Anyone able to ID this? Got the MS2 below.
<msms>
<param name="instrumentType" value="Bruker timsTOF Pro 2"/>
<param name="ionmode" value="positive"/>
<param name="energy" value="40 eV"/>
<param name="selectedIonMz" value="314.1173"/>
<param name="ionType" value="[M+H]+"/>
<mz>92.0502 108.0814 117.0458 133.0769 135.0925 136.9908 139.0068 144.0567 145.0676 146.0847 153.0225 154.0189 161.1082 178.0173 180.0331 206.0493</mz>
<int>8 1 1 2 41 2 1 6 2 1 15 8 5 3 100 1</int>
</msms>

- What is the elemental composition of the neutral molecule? C16H16ClN5
- What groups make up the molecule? aniline nitrogen; nitrile; pyridine; piperazine; aryl chloride
- Structure, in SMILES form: Cc1ccnc(N2CCN(c3ncc(C#N)cc3Cl)CC2)c1
- Name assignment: 5-chloro-6-[4-(4-methylpyridin-2-yl)piperazin-1-yl]pyridine-3-carbonitrile
